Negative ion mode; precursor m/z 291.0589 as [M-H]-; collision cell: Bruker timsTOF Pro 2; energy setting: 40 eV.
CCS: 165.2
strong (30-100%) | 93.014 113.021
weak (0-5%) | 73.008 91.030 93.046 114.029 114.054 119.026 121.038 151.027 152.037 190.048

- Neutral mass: 292.0659
- What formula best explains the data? C14H10F2N2O3
- Identify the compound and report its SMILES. COC(=O)c1ccnc(NC(=O)c2ccc(F)c(F)c2)c1
